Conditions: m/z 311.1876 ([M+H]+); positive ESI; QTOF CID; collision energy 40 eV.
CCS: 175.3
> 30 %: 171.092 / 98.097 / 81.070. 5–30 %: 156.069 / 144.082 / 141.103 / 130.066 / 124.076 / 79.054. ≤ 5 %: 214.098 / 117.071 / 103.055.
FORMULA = C18H22N4O
SMILES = CC(NC(=O)N1CC2CCC1C2)c1cccc(-n2cccn2)c1
